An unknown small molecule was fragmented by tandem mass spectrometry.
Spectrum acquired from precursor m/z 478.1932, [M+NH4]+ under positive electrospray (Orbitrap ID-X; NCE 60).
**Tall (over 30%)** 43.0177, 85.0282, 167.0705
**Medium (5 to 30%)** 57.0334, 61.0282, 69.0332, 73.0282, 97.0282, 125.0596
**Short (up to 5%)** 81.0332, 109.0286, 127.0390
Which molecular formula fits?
C20H28O12
Which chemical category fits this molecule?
Organic oxygen compounds > Organooxygen compounds > Carbohydrates and carbohydrate conjugates
Write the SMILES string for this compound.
COc1cc(C(C)=O)ccc1OC1OC(COC2OCC(O)C(O)C2O)C(O)C(O)C1O
Common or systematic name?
Neolloydosin
